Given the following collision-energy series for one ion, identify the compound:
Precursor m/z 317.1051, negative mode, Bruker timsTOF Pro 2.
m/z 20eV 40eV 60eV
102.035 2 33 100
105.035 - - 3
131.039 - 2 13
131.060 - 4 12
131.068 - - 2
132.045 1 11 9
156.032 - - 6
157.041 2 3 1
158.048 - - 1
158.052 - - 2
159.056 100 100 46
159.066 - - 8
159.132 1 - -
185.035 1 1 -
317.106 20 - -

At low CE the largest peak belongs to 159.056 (C9H7N2O-); by high CE, 102.035 (C7H4N-) is largest.
Adduct: [M-H]-
Formula: C18H14N4O2
Name: N-(5-cyano-2-methylphenyl)-2-(4-oxo-3,4-dihydrophthalazin-1-yl)acetamide
Smiles: Cc1ccc(C#N)cc1NC(=O)Cc1n[nH]c(=O)c2ccccc12
